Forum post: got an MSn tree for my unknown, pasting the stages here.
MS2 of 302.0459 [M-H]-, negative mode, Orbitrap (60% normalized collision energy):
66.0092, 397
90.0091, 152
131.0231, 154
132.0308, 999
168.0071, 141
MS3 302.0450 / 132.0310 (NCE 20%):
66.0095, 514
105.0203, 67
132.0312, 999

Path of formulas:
C10H10ClFN5O3-, minus C5H8ClFO3 gives C5H2N5-
What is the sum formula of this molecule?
C10H11ClFN5O3
Elucidated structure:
Nc1nc(Cl)nc2c1ncn2C1OC(CO)C(O)C1F
Name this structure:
Clofarabine
